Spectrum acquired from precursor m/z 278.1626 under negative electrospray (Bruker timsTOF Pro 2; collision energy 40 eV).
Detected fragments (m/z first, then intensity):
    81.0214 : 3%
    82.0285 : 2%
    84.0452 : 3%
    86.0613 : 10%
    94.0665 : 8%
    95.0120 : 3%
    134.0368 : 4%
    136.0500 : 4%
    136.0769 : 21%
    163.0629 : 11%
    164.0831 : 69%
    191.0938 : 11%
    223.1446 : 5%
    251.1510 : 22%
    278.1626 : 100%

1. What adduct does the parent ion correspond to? [M-H]-
2. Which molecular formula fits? C13H21N5O2
3. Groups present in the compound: amide, tertiary amine, morpholine, pyrrolidine
4. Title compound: 4-[4-ethyl-1-(1H-1,2,3-triazole-4-carbonyl)pyrrolidin-3-yl]morpholine
5. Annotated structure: CCC1CN(C(=O)c2c[nH]nn2)CC1N1CCOCC1
